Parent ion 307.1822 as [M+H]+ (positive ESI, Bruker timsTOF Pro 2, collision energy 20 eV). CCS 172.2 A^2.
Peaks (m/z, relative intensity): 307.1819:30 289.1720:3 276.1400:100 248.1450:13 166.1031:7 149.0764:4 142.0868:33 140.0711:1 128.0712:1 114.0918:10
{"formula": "C17H23FN2O2", "smiles": "CNC(=O)CCCCC(=O)N1CCCC1c1cccc(F)c1", "name": "6-[2-(3-fluorophenyl)pyrrolidin-1-yl]-N-methyl-6-oxohexanamide"}
